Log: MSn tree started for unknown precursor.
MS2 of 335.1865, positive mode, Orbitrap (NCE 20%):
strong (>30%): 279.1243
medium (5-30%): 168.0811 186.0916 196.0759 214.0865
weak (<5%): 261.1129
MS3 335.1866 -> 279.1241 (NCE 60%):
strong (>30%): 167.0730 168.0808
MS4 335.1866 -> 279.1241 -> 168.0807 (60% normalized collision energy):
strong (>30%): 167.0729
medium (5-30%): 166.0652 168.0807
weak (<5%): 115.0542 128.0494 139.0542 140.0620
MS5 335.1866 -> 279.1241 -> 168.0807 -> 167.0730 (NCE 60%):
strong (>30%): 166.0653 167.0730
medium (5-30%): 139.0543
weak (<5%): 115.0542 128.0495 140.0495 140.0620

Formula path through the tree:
C20H23N4O+ -(C4H8)-> C16H15N4O+ -(C4H5N3O)-> C12H10N+ -(H)-> C12H9N+
Question: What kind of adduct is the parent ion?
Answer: [M+H]+
Question: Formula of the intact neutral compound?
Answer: C20H22N4O
Question: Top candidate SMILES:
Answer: CC(C)(C)n1nccc1NC(=O)c1nc2ccccc2cc1C1CC1
